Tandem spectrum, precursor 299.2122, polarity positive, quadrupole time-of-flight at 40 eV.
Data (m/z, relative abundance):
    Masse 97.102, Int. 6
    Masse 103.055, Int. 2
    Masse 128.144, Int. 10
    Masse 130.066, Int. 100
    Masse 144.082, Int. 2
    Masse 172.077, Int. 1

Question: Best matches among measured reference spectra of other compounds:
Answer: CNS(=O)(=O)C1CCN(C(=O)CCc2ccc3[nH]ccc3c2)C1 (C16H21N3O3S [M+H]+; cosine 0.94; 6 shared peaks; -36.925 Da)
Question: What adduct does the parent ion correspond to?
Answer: [M+H]+
Question: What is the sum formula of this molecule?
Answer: C19H26N2O
Question: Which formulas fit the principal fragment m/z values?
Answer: 130.066 C9H8N+, 128.144 C8H18N+, 97.102 C7H13+
Question: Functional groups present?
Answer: amide; benzene ring; indole
Question: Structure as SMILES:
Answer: CN(CC1CCCCC1)C(=O)CCc1ccc2[nH]ccc2c1
Question: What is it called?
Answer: N-(cyclohexylmethyl)-3-(1H-indol-5-yl)-N-methylpropanamide
